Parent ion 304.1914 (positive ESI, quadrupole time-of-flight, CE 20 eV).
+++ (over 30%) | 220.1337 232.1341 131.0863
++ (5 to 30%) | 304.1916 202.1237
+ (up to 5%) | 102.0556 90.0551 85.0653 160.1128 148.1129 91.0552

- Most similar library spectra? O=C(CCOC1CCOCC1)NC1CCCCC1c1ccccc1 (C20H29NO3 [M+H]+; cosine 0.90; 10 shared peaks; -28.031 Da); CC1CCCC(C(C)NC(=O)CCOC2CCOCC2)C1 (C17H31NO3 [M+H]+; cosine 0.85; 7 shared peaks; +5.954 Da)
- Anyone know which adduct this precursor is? [M+H]+
- Neutral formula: C18H25NO3
- Annotated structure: O=C(CCOC1CCOCC1)NC1CC(c2ccccc2)C1
